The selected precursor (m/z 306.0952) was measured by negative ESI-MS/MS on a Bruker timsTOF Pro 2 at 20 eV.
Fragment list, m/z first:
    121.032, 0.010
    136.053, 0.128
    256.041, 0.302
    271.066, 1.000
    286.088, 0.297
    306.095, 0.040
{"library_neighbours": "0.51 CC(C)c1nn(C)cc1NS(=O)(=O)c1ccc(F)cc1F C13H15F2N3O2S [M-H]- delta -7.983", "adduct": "[M-H]-", "neutral_mass": "307.1020", "formula": "C16H15F2NO3", "fragments": "286.088 C16H13FNO3-; 271.066 C15H10FNO3-; 256.041 C14H7FNO3-", "smiles": "COc1ccc(CC(=O)Nc2ccc(F)cc2F)cc1OC"}
